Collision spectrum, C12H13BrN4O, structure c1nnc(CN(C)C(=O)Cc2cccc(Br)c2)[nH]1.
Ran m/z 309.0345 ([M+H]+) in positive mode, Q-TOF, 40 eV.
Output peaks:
168.965=1.00 [C7H6Br+], 113.083=0.87 [C4H9N4+], 90.047=0.05 [C7H6+], 89.040=0.05 [C7H5+], 70.041=0.89 [C2H4N3+]
CCS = 162.7
